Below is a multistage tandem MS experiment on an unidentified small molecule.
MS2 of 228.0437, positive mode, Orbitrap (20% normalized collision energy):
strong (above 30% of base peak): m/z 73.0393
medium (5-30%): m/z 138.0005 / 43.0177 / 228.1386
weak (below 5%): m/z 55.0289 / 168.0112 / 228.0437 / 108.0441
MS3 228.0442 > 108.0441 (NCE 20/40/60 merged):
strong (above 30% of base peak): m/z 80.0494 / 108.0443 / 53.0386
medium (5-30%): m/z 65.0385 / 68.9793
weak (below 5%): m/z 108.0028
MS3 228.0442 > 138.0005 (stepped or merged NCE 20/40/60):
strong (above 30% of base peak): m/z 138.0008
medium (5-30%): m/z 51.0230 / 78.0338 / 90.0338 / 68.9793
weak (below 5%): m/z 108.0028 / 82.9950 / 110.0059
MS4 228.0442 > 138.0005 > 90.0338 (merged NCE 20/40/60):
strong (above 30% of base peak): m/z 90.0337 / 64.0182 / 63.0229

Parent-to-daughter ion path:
C8H10N3O3S+ -(C2H4N2O2S)-> C6H6NO+
C8H10N3O3S+ -(C2H6N2O2)-> C6H4NOS+ -(OS)-> C6H4N+
Q: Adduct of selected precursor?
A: [M+H]+
Q: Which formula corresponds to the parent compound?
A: C8H9N3O3S
Q: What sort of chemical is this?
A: Benzene and substituted derivatives / Nitrobenzenes
Q: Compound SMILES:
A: NNC(=O)CSc1ccccc1[N+](=O)[O-]
